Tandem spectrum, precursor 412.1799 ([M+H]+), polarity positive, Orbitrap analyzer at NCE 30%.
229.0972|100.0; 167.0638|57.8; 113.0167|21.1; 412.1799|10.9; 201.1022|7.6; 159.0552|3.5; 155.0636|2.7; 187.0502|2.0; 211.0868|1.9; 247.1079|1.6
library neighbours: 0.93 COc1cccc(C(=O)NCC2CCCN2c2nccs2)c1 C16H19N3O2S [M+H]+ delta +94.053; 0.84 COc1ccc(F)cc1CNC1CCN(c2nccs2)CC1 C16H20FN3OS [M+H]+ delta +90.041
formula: C21H25N5O2S
smiles: c1cccc(-n2cc(OCCC)c(C(=O)NC3CCN(c4nccs4)CC3)n2)c1
name: 1-phenyl-4-propoxy-N-[1-(1,3-thiazol-2-yl)piperidin-4-yl]-1H-pyrazole-3-carboxamide
